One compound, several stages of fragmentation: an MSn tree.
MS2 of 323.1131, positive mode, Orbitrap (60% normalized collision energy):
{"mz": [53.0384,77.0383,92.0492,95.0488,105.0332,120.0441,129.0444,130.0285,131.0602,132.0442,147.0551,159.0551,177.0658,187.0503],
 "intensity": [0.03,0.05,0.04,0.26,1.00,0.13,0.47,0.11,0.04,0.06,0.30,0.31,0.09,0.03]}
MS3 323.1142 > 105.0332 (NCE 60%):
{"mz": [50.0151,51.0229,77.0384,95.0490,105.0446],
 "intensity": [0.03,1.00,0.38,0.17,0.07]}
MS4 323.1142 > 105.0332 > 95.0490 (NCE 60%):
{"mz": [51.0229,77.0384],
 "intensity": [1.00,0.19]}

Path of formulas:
C17H15N4O3+ -(C10H10N4O2)-> C7H5O+
How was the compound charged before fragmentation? [M+H]+
Assigned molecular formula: C17H14N4O3
Molecular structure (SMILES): O=C(Cn1cnc2ccccc2c1=O)NNC(=O)c1ccccc1
